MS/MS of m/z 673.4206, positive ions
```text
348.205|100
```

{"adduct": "[2M+Na]+", "formula": "C20H27N3O", "fragments": "348.205 C20H27N3NaO+", "instrument": "Bruker timsTOF Pro 2", "collision_energy": "40 eV", "ccs": "256.7"}
